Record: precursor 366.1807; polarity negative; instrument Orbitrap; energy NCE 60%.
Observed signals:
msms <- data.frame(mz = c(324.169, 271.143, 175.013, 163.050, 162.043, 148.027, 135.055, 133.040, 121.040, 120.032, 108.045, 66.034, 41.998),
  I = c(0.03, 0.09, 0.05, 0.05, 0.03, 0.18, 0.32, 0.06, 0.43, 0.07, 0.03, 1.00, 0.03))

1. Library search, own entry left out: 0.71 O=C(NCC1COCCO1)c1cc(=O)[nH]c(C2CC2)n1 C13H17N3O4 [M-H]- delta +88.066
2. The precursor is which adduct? [M-H]-
3. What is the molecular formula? C21H25N3O3
4. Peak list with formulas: 271.143 C16H19N2O2-, 163.050 C8H7N2O2-, 148.027 C7H4N2O2-, 135.055 C7H7N2O-, 133.040 C7H5N2O-, 121.040 C6H5N2O-, 120.032 C6H4N2O-, 66.034 C4H4N-
5. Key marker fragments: 41.998 = cyanate
6. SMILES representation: O=C(CC1(Cn2cccc2)CCCCC1)Nc1ccc2c(c1)OCC(=O)N2
